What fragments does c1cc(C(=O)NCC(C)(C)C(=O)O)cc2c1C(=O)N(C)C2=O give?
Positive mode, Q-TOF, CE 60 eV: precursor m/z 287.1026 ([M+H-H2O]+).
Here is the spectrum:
below 5%: 160.039 [C9H6NO2+],188.036 [C10H6NO3+]
5-30%: 74.015 [C6H2+]
above 30% of base peak: 75.023 [C6H3+],103.018 [C7H3O+]
Ion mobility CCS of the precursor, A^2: 169.3
